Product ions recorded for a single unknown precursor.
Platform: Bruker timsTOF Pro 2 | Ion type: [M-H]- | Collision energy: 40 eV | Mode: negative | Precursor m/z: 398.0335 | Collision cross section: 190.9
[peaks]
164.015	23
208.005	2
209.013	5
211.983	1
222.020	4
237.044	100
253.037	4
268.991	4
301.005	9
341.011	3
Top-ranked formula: C14H14ClN5O5S
Tentative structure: CCOC(=O)c1c(Cl)c2ncc(S(=O)(=O)Nc3nonc3C)cc2n1C
Known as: ethyl 3-chloro-1-methyl-6-[(4-methyl-1,2,5-oxadiazol-3-yl)sulfamoyl]-1H-pyrrolo[3,2-b]pyridine-2-carboxylate
